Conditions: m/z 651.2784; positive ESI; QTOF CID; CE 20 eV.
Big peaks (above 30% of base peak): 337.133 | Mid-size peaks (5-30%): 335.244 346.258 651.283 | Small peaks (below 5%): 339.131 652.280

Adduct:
[2M+Na]+
Candidate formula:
C15H20F2N2O3
Parent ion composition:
C30H40F4N4NaO6+
